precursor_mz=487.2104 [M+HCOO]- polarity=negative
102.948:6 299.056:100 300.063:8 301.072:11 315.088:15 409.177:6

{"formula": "C25H26N6O2", "fragments": "409.177 C24H21N6O-; 315.088 C18H11N4O2-; 301.072 C17H9N4O2-; 299.056 C17H7N4O2-", "smiles": "C#Cc1cccc(Nc2ncnc3cc(OC)c(NC(=O)N4CC5CCN(C)C5C4)cc23)c1", "name": "Theliatinib", "instrument": "Orbitrap ID-X", "collision_energy": "NCE 60"}
